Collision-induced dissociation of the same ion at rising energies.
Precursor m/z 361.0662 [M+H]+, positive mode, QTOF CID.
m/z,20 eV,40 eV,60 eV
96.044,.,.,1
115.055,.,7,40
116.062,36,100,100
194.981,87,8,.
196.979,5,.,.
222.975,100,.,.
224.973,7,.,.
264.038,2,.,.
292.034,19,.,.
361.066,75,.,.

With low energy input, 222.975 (C10H8BrO+) is the prominent product ion; with high energy input, 116.062 (C9H8+) is.
Question: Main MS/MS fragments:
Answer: 292.034 C14H15BrNO+; 222.975 C10H8BrO+; 194.981 C9H8Br+; 116.062 C9H8+; 115.055 C9H7+
Question: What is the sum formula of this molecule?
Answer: C16H17BrN4O
Question: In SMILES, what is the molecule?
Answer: O=C(N1CCC(n2cncn2)C1)C1(c2ccccc2Br)CC1
